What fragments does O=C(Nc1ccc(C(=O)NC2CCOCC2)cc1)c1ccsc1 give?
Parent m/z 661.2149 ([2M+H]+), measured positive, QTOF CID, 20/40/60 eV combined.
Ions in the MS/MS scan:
s above 30% of base peak: 230.0273
m 5-30%: 110.9903, 121.0286
